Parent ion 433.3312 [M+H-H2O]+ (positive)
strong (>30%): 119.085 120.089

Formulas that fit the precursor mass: C27H46O5 (-0.1 ppm), C23H42F4N4 (-0.2 ppm), C21H47N4O4P (+2.2 ppm), C20H43FN6O4 (+3.3 ppm); 15 CHNOPSFCl formulas within 5 ppm
Best-fit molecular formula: C27H46O5
Which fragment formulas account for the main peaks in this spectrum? 119.085 C9H11+
Compound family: Bile acids, alcohols and derivatives
SMILES: CCC1C(O)C2C(CC(O)C3(C)C(C(C)CC(C)C(=O)O)CCC23)C2(C)CCC(O)CC12
Instrument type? Orbitrap ID-X
Collision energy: NCE 45%
